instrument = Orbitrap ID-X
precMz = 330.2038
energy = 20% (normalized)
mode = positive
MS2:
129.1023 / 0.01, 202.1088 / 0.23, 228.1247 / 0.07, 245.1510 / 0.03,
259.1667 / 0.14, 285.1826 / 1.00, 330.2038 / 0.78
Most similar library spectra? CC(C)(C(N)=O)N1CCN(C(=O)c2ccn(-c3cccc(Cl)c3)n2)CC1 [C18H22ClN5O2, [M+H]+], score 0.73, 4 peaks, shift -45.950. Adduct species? [M+H]+. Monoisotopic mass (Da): 329.1964. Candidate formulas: C16H23N7O (+0.3 ppm), C18H26F3NO (-0.4 ppm), C12H28FN3O6 (+0.9 ppm), C13H24FN7O2 (-3.1 ppm), C14H28N5O2P (-4.7 ppm); 10 CHNOPSFCl formulas within 5 ppm. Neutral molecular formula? C16H23N7O. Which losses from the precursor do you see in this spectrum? CH3NO (formamide (or NH3 + CO)) to 285.1826. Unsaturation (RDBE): 9. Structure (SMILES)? Cc1cc(-n2cccn2)nc(N2CCN(C(C)(C)C(N)=O)CC2)n1.
